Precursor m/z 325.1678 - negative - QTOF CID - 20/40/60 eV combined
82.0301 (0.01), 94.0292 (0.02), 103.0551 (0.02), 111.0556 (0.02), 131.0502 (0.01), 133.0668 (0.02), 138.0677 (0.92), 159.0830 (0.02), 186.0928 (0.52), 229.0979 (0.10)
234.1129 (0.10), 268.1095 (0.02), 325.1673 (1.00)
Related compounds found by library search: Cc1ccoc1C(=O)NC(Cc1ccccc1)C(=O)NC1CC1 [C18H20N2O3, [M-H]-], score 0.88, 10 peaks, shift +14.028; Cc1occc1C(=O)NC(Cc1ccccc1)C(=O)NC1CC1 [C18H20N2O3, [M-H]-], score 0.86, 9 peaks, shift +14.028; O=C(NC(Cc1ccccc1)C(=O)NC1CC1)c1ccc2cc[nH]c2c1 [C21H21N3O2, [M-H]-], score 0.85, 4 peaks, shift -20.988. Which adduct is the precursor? [M-H]-. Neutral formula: C18H22N4O2. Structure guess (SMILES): Cc1cc(C(=O)NC(Cc2ccccc2)C(=O)NC2CC2)n(C)n1.
